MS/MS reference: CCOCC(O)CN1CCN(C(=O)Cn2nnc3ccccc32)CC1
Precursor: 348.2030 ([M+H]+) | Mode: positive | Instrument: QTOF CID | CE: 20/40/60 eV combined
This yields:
<mz>348.2035 320.1979 229.1552 187.1448 186.1371 185.1296 141.1032 132.0453 106.0661 99.0928 97.0772 84.0693</mz>
<intensity>100 22 6 21 13 6 11 5 13 14 15 7</intensity>
Ion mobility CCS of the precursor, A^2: 178.3
